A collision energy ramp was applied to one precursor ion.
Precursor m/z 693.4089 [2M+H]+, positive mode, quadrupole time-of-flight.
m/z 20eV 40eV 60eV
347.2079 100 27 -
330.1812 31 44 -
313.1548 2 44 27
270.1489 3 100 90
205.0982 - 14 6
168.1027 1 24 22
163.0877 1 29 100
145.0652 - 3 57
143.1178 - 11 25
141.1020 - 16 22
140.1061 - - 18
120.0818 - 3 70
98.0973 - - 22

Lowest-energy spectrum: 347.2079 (C18H27N4O3+) on top. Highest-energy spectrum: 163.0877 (C9H11N2O+) on top.
{"formula": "C18H26N4O3", "smiles": "Cc1cccc(C(CC(=O)N(CC(N)=O)C2CCCC2)NC(N)=O)c1", "name": "3-(carbamoylamino)-N-(carbamoylmethyl)-N-cyclopentyl-3-(3-methylphenyl)propanamide"}
